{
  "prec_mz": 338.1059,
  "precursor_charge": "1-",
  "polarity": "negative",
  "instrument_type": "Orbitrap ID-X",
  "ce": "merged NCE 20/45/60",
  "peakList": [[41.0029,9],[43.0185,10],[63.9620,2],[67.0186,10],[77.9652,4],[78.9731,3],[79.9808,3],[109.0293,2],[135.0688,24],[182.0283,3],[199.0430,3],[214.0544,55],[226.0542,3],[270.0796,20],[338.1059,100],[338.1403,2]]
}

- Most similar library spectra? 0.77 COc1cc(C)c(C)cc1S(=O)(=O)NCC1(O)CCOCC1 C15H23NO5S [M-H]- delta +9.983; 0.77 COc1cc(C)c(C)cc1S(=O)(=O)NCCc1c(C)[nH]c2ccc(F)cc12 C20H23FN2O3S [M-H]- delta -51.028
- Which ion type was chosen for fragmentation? [M-H]-
- Which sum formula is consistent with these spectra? C16H21NO5S
- Fragment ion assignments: 270.0796 C12H16NO4S-, 214.0544 C9H12NO3S-, 78.9731 HNO2S-, 77.9652 NO2S-, 67.0186 C4H3O-, 43.0185 C2H3O-, 41.0029 C2HO-
- Neutral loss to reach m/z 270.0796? C4H4O
- Anyone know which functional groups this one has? alcohol, methoxy, sulfonamide, benzene ring, furan
- What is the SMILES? N(CCC(O)c1ccco1)S(=O)(=O)c1cc(C)c(C)cc1OC
